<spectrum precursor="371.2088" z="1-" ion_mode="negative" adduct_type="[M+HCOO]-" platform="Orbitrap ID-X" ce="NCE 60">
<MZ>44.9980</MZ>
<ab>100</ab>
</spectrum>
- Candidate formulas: C19H26N4O (-0.2 ppm), C15H31FO6 (+0.4 ppm), C14H26F4N4 (+3.8 ppm), C18H30O5 (+3.9 ppm), C12H23FN10 (+4.5 ppm); 11 CHNOPSFCl formulas within 5 ppm
- Predicted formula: C19H26N4O
- List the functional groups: amide; secondary amine; benzene ring; pyrrolidine; imidazole
- Annotation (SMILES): CCc1cccc(CC(=O)NCC2CNCC2c2cncn2C)c1
